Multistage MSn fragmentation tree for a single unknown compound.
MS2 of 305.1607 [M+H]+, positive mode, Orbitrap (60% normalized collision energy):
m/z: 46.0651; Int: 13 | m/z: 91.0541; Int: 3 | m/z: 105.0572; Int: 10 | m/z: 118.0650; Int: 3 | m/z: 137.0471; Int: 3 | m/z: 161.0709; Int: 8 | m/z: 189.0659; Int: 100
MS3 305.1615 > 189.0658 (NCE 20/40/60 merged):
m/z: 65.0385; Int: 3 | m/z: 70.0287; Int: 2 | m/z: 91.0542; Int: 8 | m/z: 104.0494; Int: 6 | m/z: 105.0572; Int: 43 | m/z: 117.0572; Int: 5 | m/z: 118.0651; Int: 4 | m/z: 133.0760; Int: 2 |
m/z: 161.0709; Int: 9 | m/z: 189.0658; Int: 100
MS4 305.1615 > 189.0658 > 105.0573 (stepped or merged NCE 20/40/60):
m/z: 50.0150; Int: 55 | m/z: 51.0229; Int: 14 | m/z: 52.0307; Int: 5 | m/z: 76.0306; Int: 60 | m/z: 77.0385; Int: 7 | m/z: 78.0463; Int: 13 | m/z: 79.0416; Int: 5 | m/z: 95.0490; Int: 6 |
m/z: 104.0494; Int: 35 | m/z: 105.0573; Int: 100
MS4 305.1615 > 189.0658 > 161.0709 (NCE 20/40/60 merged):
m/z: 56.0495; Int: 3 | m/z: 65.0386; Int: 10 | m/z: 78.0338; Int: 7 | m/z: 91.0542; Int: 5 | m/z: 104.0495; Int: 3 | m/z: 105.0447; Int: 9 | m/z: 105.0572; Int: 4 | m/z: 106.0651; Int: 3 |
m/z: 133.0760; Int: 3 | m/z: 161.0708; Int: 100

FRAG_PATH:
C15H21N4O3+ -(C5H12N2O)-> C10H9N2O2+ -(C3H2NO2)-> C7H7N+
C15H21N4O3+ -(C5H12N2O)-> C10H9N2O2+ -(CO)-> C9H9N2O+
{"formula": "C15H20N4O3", "smiles": "N1CCN(c2ccc(C(=O)NC(C)C(=O)N(C)C)cc2)C1=O"}
